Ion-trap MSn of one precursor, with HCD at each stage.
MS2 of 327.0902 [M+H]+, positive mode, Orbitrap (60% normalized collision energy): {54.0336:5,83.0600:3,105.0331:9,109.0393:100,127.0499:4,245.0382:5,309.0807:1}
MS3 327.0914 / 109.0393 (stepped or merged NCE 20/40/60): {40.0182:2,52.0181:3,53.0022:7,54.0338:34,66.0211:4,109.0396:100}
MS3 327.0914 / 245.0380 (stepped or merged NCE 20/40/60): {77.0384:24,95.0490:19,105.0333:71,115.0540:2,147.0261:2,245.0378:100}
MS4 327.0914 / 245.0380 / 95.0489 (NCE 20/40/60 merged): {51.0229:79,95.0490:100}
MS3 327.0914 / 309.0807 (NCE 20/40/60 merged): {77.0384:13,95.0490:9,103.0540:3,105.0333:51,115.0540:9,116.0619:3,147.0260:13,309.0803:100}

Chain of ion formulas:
C16H15N4O2S+, minus C11H10N2OS gives C5H5N2O+
C16H15N4O2S+, minus C4H6N2 gives C12H9N2O2S+
C16H15N4O2S+, minus H2O gives C16H13N4OS+
Provide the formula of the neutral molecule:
C16H14N4O2S
2D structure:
CC(=O)c1sc(NC(=O)c2ccnn2C)nc1-c1ccccc1
